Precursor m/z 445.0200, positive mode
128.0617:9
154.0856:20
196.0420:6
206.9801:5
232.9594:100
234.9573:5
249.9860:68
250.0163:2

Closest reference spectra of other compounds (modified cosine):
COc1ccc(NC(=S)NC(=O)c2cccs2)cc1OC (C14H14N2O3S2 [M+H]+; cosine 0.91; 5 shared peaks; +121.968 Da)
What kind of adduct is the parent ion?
[M+H]+
Uncharged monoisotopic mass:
444.0143
Which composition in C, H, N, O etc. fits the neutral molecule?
C20H17BrN2O3S
Note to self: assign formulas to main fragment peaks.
249.9860 C11H9BrNO+; 232.9594 C11H6BrO+; 196.0420 C9H10NO2S+; 154.0856 C8H12NO2+; 128.0617 C10H8+
Compound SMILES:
COc1ccc(NC(=S)NC(=O)c2cccc3c(Br)cccc23)c(OC)c1
Which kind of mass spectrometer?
Orbitrap ID-X
CE:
30% (normalized)
